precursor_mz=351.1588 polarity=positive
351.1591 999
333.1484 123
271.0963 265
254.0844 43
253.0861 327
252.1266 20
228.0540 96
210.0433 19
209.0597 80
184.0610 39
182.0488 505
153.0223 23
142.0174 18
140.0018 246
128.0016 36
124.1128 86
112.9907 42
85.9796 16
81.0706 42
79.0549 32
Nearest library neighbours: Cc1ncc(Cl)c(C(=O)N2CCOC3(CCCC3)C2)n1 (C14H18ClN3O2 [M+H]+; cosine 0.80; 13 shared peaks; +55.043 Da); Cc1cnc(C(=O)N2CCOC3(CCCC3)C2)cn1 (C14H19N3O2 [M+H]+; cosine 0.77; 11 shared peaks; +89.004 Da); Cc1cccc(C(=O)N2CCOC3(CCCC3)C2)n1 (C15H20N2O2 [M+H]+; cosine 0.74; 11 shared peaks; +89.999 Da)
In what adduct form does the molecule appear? [M+H]+
Formula: C17H23ClN4O2
2D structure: O=C(c1nc(N2CCCC2)ncc1Cl)N1CCOC2(CCCC2)C1
What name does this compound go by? 9-[5-chloro-2-(pyrrolidin-1-yl)pyrimidine-4-carbonyl]-6-oxa-9-azaspiro[4.5]decane
Which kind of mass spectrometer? Bruker timsTOF Pro 2
Which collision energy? 20/40/60 eV combined
CCS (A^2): 183.9
